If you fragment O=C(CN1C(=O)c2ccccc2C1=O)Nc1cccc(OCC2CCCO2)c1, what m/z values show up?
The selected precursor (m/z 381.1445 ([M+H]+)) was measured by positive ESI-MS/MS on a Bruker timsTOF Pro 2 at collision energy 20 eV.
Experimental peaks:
85.065 (10) [C5H9O+] 160.040 (100) [C9H6NO2+] 188.035 (14) [C10H6NO3+] 194.119 (5) [C11H16NO2+] 206.118 (5) [C12H16NO2+] 297.087 (12) [C16H13N2O4+] 363.134 (6) [C21H19N2O4+] 381.145 (31) [C21H21N2O5+]
CCS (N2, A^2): 190.7
